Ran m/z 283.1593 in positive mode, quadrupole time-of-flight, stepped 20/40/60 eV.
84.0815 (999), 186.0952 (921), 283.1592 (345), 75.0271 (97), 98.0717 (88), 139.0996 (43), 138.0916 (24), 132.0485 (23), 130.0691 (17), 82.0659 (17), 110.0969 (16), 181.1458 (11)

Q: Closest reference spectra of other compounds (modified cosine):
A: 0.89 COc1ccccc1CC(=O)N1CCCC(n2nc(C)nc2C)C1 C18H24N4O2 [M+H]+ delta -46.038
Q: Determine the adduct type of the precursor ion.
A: [M+H]+
Q: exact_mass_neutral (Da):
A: 282.1514
Q: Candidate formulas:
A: C13H22N4OS (+2.1 ppm), C12H24ClFN2O2 (+3.5 ppm), C18H19FN2 (-4.3 ppm), C15H23ClN2O (+7.6 ppm), C15H20F2N2O (-8.3 ppm); 18 CHNOPSFCl formulas within 10 ppm
Q: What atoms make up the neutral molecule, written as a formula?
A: C13H22N4OS
Q: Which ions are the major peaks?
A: 186.0952 C9H16NOS+, 98.0717 C4H8N3+, 84.0815 C5H10N+, 75.0271 C3H7S+
Q: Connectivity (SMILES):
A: CSC(C)C(=O)N1CCCC(n2nc(C)nc2C)C1
